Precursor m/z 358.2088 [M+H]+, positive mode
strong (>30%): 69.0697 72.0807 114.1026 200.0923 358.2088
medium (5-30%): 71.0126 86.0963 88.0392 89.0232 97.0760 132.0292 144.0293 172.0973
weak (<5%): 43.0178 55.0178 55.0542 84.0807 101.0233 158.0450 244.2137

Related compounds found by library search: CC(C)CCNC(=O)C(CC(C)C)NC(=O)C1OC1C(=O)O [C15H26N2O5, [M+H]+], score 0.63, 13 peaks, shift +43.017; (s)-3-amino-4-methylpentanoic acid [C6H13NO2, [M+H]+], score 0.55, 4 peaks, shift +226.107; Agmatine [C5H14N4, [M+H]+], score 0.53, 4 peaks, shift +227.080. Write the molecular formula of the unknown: C15H27N5O5. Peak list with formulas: 200.0923 C9H14NO4+, 114.1026 C5H12N3+, 72.0807 C4H10N+. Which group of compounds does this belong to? Epoxides / Oxirane carboxylic acids and derivatives. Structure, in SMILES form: CC(C)CC(NC(=O)C1OC1C(=O)O)C(=O)NCCCCN=C(N)N. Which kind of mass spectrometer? Orbitrap ID-X. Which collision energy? stepped or merged NCE 20/45/60.
